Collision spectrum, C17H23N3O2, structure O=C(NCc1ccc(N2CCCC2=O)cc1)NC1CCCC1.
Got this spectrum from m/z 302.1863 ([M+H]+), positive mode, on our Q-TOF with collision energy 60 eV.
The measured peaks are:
174.0918 278 C11H12NO+
162.0922 204 C10H12NO+
146.0974 92 C10H12N+
144.0815 145 C10H10N+
131.0867 108 C10H11+
130.0652 24 C9H8N+
129.0702 30 C10H9+
119.0735 244 C8H9N+
118.0657 219 C8H8N+
116.0620 39 C9H8+
106.0656 999 C7H8N+
91.0543 132 C7H7+
90.0467 59 C7H6+
79.0539 36 C6H7+
77.0387 35 C6H5+
69.0338 171 C4H5O+
